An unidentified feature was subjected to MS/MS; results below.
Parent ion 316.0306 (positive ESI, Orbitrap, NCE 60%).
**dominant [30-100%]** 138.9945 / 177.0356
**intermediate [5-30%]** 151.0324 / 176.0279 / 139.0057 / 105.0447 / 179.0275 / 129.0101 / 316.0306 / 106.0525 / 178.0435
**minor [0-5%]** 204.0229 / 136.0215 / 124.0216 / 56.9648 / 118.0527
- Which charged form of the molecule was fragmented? [M+H]+
- Identify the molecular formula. C15H10ClN3OS
- Proposed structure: O=C(Nc1nc(-c2ccncc2)cs1)c1cccc(Cl)c1
